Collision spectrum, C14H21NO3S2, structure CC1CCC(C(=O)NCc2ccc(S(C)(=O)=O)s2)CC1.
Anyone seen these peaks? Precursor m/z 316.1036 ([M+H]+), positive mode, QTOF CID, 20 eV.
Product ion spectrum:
97.102 90
112.022 7
113.006 27
125.097 57
126.129 14
154.124 4
162.989 2
174.989 100
316.104 58
Ion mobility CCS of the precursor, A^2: 182.0
